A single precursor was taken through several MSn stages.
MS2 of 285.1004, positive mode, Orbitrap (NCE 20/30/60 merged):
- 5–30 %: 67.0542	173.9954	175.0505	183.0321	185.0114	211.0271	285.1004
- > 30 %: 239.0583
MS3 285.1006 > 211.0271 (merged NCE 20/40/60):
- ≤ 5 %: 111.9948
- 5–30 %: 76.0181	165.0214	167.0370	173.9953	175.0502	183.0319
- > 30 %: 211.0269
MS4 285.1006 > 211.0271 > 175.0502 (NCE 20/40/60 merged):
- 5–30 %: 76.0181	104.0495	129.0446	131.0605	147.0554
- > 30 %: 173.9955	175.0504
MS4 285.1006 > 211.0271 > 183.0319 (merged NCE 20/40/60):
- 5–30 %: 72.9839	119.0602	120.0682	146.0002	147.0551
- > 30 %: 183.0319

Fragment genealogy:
C13H18ClN2O3+ -(C4H10O)-> C9H8ClN2O2+ -(ClH)-> C9H7N2O2+
C13H18ClN2O3+ -(C4H10O)-> C9H8ClN2O2+ -(CO)-> C8H8ClN2O+
{"adduct": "[M+H]+", "formula": "C13H17ClN2O3", "smiles": "CCOC1CCCN(c2ncc(C(=O)O)cc2Cl)C1"}
